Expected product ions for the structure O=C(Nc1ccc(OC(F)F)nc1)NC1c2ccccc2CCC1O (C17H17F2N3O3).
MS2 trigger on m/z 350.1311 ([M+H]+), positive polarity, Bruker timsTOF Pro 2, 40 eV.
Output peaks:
strong (>30%): 119.0245 [C6H3N2O+] 129.0703 [C10H9+] 139.0307 [C6H4FN2O+]
medium (5-30%): 93.0453 136.0510 [C6H6N3O+] 137.0349 [C6H5N2O2+] 167.0256 [C7H4FN2O2+] 187.0318 [C7H5F2N2O2+]
CCS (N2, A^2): 182.9
